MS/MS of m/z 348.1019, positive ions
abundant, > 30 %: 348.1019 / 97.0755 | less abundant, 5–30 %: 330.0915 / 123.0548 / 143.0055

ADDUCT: [M+H]+
FORMULA: C16H15ClFN5O
PRECURSOR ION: C16H16ClFN5O+
FRAGMENTS: 330.0915 C16H14ClFN5+; 143.0055 C7H5ClF+; 123.0548 C6H7N2O+; 97.0755 C5H9N2+
NEUTRAL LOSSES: H2O (water) to 330.0915
SMILES: Cc1nn(C)cc1C(=O)Nc1ccn(Cc2c(F)cccc2Cl)n1
INSTRUMENT: Orbitrap ID-X
COLLISION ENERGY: NCE 20%
